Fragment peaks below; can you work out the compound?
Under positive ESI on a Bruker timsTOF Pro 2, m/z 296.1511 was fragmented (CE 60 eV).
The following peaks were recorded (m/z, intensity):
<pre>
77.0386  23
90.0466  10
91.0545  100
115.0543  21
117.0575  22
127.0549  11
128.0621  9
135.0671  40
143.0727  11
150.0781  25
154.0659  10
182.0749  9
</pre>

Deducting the [M+H]+ adduct from the precursor gives 296.1511 - 1.0073 = 295.1438 Da.
20 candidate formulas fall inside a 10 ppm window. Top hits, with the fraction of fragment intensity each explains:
C16H17N5O +1.7 ppm, 100%
C13H18FN5O2 -2.1 ppm, 96%
C14H22N3O2P -3.9 ppm, 96%
C16H17N5O is favoured by the fragmentation data (+1.7 ppm; RDBE 11).
Candidate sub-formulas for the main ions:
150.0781 C6H8N5+, loss of C10H10O
135.0671 C6H7N4+, loss of C10H11NO
117.0575 C8H7N+, loss of C8H11N4O
91.0545 C7H7+, loss of C9H11N5O; benzyl/tropylium
77.0386 C6H5+, loss of C10H13N5O; phenyl
The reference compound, c1cc(NC2CCOC2c2ccccc2)nn2c(C)nnc12, has the formula C16H17N5O.
